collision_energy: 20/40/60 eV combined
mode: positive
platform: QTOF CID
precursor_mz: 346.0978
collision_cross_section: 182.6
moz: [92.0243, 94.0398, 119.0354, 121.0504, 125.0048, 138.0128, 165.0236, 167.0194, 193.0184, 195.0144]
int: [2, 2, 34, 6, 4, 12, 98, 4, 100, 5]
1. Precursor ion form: [M+H]+
2. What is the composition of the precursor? C15H16N5O3S+
3. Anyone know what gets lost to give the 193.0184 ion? C8H11NO2
4. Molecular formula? C15H15N5O3S
5. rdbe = 11
6. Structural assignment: COc1ccc(NC(=O)CSc2ncnc3[nH]cnc23)cc1OC
